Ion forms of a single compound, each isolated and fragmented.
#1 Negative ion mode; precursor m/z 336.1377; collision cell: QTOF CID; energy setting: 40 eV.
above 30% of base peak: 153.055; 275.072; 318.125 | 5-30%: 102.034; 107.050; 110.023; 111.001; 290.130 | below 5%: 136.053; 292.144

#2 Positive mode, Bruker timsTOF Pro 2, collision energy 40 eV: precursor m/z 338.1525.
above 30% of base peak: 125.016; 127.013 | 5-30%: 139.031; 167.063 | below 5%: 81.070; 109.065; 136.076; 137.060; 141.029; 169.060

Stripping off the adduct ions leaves 337.1450 from 336.1377 as [M-H]-, 337.1452 from 338.1525 as [M+H]+.
Formula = C18H24ClNO3
Fragments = from the [M-H]- precursor, 318.125 C18H21ClNO2-; 153.055 C8H9O3-; 111.001 C6H4Cl-; 107.050 C7H7O-; 102.034 C7H4N-
Smiles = c1cc(Cl)ccc1C(NC(=O)C1CCC(C(=O)O)CC1)C(C)C
Name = 4-{[1-(4-chlorophenyl)-2-methylpropyl]carbamoyl}cyclohexane-1-carboxylic acid
